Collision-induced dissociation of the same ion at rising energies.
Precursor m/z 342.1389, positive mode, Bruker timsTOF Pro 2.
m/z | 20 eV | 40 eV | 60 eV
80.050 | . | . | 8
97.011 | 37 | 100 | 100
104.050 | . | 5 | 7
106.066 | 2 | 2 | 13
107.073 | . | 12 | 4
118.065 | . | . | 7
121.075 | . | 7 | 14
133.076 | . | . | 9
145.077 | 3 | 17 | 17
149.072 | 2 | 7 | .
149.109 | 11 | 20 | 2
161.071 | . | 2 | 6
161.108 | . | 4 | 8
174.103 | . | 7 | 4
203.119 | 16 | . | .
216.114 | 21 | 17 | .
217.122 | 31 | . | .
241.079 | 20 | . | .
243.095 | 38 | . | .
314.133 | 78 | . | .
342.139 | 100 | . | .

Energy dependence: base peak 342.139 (C17H20N5OS+) at low CE -> 97.011 (C5H5S+) at high CE.
What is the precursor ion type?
[M+H]+
Major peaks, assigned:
149.109 C9H13N2+; 145.077 C9H9N2+; 121.075 C7H9N2+; 107.073 C7H9N+; 106.066 C7H8N+; 97.011 C5H5S+
So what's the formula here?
C17H19N5OS
Structure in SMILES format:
CCN(C(=O)c1cn(Cc2cccs2)nn1)C(C)c1ccncc1
